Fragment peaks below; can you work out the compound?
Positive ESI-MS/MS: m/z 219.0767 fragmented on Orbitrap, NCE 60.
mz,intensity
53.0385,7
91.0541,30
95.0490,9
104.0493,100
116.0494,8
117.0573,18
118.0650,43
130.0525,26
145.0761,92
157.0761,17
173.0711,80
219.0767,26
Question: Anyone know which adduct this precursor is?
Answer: [M+H]+
Question: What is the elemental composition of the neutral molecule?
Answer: C11H10N2O3
Question: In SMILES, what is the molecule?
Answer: Cc1ccc2c(=O)c(C(=O)O)cn(C)c2n1
Question: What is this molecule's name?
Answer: 1,7-dimethyl-4-oxo-1,4-dihydro-1,8-naphthyridine-3-carboxylic acid
